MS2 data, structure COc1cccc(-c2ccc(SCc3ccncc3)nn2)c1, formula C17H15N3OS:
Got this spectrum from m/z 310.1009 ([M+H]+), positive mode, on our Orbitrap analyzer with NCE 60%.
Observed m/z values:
mz 117.057 height 999 / mz 93.057 height 439 / mz 276.114 height 380 / mz 124.021 height 320 / mz 80.049 height 105 / mz 187.086 height 62 / mz 128.062 height 52 / mz 233.095 height 47 / mz 261.090 height 46 / mz 90.046 height 40 / mz 206.096 height 40 / mz 172.063 height 35 / mz 144.068 height 21
